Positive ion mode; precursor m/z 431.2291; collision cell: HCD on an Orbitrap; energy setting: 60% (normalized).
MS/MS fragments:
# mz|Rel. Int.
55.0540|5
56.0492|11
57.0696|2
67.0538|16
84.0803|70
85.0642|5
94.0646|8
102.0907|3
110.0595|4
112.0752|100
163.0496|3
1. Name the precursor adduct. [M+H]+
2. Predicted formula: C22H30N4O5
3. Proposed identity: 1-[3-(4-ETHOXY-3-METHOXYPHENYL)-1,2,4-OXADIAZOL-5-YL]-N-[(OXOLAN-2-YL)METHYL]PIPERIDINE-4-CARBOXAMIDE
4. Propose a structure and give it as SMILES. CCOc1ccc(-c2noc(N3CCC(C(=O)NCC4CCCO4)CC3)n2)cc1OC
